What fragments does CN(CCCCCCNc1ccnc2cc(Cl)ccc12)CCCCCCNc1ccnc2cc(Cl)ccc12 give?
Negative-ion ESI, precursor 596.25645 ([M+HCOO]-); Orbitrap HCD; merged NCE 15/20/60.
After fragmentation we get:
162.01150 | 3.1 C9H5ClN-; 177.02232 | 34.9 C9H6ClN2-; 550.24881 | 100.0 C31H38Cl2N5-
